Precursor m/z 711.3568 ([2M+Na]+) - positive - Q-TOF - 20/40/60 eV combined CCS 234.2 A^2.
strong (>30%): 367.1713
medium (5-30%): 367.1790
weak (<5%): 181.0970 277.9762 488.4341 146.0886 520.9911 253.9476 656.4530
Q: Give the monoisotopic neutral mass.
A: 344.1824
Q: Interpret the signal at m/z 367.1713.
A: C16H23F3N4NaO+
Q: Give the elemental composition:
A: C16H23F3N4O
Q: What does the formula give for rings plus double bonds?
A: 6
Q: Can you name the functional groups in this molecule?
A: amide; tertiary amine; pyridine; piperidine; trifluoromethyl
Q: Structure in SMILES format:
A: CN(C)c1ncccc1N(C)C(=O)C1CCCN(CC(F)(F)F)C1
